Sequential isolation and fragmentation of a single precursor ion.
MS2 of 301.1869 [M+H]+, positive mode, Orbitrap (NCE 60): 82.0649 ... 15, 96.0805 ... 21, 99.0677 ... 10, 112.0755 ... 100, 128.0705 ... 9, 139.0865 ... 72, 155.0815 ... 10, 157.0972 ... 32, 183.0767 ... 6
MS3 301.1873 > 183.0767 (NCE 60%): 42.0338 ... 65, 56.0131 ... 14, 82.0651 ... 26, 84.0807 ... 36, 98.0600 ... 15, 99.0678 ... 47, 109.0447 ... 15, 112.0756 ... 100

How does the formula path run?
C13H25N4O4+ -(C5H14N2O)-> C8H11N2O3+
1. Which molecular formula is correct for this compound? C13H24N4O4
2. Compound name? 1-{2-[(butylcarbamoyl)amino]-2-oxoethyl}-3-hydroxypiperidine-3-carboxamide
3. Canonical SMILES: N(CCCC)C(=O)NC(=O)CN1CCCC(O)(C(N)=O)C1
